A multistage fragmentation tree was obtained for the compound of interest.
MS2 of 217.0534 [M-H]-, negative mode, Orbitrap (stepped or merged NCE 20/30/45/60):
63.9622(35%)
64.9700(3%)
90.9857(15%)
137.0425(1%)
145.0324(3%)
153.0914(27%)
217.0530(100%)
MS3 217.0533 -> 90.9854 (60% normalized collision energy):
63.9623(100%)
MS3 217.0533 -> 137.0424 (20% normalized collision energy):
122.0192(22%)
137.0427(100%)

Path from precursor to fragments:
C9H13O4S- -(C7H10O2)-> C2H3O2S-
C9H13O4S- -(CH4O4)-> C8H9S-
- Which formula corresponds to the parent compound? C9H14O4S
- Enter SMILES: CC1(C(=O)O)CC2CCC(C1)S2(=O)=O
